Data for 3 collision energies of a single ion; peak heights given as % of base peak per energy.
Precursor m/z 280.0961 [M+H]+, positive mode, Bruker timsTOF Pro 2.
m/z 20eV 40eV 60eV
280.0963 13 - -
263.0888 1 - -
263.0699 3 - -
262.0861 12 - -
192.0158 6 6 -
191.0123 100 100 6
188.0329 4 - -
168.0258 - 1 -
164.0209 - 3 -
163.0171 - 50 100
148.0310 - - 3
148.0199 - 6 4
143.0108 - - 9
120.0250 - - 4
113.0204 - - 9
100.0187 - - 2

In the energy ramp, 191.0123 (C8H3F4O+) starts as the base peak and 163.0171 (C7H3F4+) ends as it.
- Base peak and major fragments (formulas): 262.0861 C12H12F4NO+, 191.0123 C8H3F4O+, 163.0171 C7H3F4+
- Based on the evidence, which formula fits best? C12H13F4NO2
- Enter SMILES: CCC(CO)NC(=O)c1ccc(F)cc1C(F)(F)F
